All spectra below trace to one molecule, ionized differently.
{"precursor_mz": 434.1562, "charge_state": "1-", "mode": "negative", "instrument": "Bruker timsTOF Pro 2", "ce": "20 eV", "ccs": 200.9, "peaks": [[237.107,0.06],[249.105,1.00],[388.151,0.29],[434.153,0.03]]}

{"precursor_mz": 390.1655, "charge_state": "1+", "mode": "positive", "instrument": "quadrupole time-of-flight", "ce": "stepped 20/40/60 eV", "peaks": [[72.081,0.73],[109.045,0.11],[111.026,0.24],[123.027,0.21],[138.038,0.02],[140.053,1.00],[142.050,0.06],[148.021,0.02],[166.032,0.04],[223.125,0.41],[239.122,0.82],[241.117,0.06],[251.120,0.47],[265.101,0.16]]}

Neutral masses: 389.1580 from 434.1562 as [M+HCOO]-, 389.1582 from 390.1655 as [M+H]+.
FORMULA	C20H24FN3O2S
FRAGMENTS	from the [M+H]+ precursor, 251.120 C13H16FN2O2+, 223.125 C12H16FN2O+, 140.053 C7H10NS+, 111.026 C6H7S+, 72.081 C4H10N+
SMILES	C(CC)C(NC(=O)NCc1ccc(F)cc1)C(=O)N1CCc2sccc2C1
